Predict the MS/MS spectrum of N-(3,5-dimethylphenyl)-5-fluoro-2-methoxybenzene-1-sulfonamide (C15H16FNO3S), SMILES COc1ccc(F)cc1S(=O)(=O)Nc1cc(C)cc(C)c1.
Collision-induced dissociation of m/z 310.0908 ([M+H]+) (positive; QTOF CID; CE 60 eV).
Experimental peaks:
**HIGH (above 30% of base peak)** 106.0654 [C7H8N+], 121.0886 [C8H11N+], 120.0813 [C8H10N+]
**MID (5-30%)** 77.0388 [C6H5+], 108.0810 [C7H10N+], 91.0544 [C7H7+], 93.0569, 79.0537 [C6H7+]
**LOW (below 5%)** 103.0540 [C8H7+], 93.0693 [C7H9+], 136.0767, 105.0584, 80.0494
